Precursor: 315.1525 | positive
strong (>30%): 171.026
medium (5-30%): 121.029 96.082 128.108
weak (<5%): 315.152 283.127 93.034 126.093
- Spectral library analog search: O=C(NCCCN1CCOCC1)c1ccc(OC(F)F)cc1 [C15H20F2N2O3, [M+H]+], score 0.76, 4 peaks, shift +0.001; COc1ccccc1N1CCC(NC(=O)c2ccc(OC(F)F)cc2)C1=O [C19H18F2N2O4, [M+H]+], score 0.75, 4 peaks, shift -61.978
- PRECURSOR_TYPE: [M+H]+
- Formula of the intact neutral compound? C15H20F2N2O3
- Substructure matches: amide, methoxy, tertiary amine, benzene ring, pyrrolidine
- Give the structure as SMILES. COCCN1CCC(NC(=O)c2ccc(OC(F)F)cc2)C1
- Which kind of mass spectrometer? Bruker timsTOF Pro 2
- Energy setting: 40 eV
- CCS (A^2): 174.8
